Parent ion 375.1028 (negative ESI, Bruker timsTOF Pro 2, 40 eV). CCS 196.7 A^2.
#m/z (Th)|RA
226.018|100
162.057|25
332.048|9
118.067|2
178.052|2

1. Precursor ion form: [M-H]-
2. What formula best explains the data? C18H20N2O5S
3. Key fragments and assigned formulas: 332.048 C15H12N2O5S-, 226.018 C9H8NO4S-, 162.057 C9H8NO2-
4. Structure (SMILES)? CC(C)Oc1ccc(NS(=O)(=O)c2ccc(N3CCOC3=O)cc2)cc1
